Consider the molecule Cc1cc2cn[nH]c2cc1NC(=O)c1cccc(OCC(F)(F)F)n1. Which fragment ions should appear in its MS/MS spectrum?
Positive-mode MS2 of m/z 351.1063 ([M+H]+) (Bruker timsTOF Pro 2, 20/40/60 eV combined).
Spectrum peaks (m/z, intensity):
{93.022|146; 146.072|33; 174.067|151; 176.032|390 C7H5F3NO+; 178.048|28 C7H7F3NO+; 194.043|50; 204.028|44 C8H5F3NO2+; 250.085|46; 333.096|30 C16H12F3N4O+; 351.108|999 C16H14F3N4O2+}
